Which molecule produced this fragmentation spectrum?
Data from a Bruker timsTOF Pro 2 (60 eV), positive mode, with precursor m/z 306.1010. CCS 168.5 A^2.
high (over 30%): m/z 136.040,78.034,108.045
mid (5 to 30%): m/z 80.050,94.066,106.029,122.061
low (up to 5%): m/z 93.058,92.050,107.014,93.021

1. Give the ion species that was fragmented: [M+H]+
2. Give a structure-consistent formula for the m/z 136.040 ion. C7H6NO2+
3. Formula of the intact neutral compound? C15H16ClN3O2
4. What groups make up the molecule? amide; aniline nitrogen; benzene ring; pyridine; aryl chloride
5. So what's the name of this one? N-[5-chloro-2-(dimethylamino)phenyl]-1-methyl-2-oxo-1,2-dihydropyridine-3-carboxamide
6. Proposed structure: O=c1c(C(=O)Nc2cc(Cl)ccc2N(C)C)cccn1C
